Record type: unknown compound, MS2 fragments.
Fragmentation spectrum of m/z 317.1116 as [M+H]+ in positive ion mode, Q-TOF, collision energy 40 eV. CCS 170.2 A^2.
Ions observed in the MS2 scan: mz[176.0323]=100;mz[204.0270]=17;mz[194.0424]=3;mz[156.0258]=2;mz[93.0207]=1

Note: [M+H]+ assumed; M = 317.1116 - 1.0073 = 316.1043 Da.
10 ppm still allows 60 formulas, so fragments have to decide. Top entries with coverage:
C10H17N6O4P -1.8 ppm, 100%
C14H15F3N2O3 +2.7 ppm, 100%
C12H12N8O3 +3.4 ppm, 100%
While C14H15F3N2O3 and C12H12N8O3 explain an equal share of the peaks, the assignment goes to C14H15F3N2O3 (+2.7 ppm, RDBE 7).
Main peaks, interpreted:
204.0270 C8H5F3NO2+, loss of C6H11NO
176.0323 C7H5F3NO+, loss of C7H11NO2
Here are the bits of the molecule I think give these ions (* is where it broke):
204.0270 *C(=O)c1ccc(OCC(F)(F)F)cn1
176.0323 *c1ccc(OCC(F)(F)F)cn1
What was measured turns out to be O=C(c1ccc(OCC(F)(F)F)cn1)N1CC(O)C2(CC2)C1, i.e. C14H15F3N2O3.
